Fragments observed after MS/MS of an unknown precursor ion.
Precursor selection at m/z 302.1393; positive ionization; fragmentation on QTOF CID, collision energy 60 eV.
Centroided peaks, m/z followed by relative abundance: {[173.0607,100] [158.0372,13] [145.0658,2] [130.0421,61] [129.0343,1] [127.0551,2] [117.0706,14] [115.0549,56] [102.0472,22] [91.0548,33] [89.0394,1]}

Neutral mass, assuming [M+H]+: 302.1393 - 1.0073 = 301.1320 Da.
At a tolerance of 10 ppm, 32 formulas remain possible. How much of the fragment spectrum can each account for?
C8H21FN5O4P +1.7 ppm, 65%
C17H19NO4 +2.0 ppm, 100%
C15H16FN5O -6.2 ppm, 63%
C10H16FN7O3 +7.2 ppm, 99%
C12H17F2N5O2 -10.0 ppm, 66%
Rather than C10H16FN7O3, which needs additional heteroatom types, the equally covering C17H19NO4 is selected (+2.0 ppm, RDBE 9).
The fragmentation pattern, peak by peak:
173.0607 C11H9O2+, loss of C6H11NO2
158.0372 C10H6O2+, loss of C7H14NO2
130.0421 C9H6O+, loss of C8H14NO3
117.0706 C9H9+, loss of C8H11NO4
115.0549 C9H7+, loss of C8H13NO4
102.0472 C8H6+, loss of C9H14NO4
91.0548 C7H7+, loss of C10H13NO4; benzyl/tropylium
Identified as CCc1ccc2occ(C(=O)N3CCCC(C(=O)O)C3)c2c1 (molecular formula C17H19NO4).
